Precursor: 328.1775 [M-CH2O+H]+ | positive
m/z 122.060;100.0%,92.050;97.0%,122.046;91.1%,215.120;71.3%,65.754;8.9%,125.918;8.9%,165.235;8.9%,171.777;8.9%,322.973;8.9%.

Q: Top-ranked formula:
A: C18H23N5O3
Q: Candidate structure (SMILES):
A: C1C(OC)CN(C(=O)c2cc(C)nc(OC)c2)C1c1nc(C2CC2)n[nH]1
Q: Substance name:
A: 4-[(2S,4R)-2-(3-cyclopropyl-1H-1,2,4-triazol-5-yl)-4-methoxypyrrolidine-1-carbonyl]-2-methoxy-6-methylpyridine
Q: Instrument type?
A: Bruker timsTOF Pro 2
Q: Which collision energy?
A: 40 eV
Q: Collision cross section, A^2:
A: 177.1
